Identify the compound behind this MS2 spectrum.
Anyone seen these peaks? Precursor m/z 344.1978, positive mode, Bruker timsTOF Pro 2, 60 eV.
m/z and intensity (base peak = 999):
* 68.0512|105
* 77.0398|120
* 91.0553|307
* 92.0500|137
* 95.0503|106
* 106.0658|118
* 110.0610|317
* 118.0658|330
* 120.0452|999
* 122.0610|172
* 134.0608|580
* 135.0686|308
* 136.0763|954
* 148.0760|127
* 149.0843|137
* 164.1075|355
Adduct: [M+H]+
Formula: C19H25N3O3
Smiles: CCOc1ccccc1N1CCN(C(=O)Cc2c(C)noc2C)CC1
